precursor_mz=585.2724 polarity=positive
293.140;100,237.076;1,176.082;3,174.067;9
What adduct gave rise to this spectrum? [2M+H]+
What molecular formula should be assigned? C17H16N4O
Peak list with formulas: 293.140 C17H17N4O+, 174.067 C9H8N3O+
Count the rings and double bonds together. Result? 12
Structure, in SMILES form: Cc1nn(C)c2ncc(C(=O)N3CCc4ccccc43)cc12
Which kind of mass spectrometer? Bruker timsTOF Pro 2
Which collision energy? 40 eV
Collision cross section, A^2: 239.8
